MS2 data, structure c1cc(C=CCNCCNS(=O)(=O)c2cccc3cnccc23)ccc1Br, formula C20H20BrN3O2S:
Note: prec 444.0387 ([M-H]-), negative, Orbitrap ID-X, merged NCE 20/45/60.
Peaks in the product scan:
<mz>444.0374 78.9185 207.0226 192.0127 143.0612 128.0504</mz>
<intensity>999 364 324 314 287 276</intensity>
<label>"C20H19BrN3O2S-" "Br-" "C9H7N2O2S-" "C9H6NO2S-" "" "C9H6N-"</label>
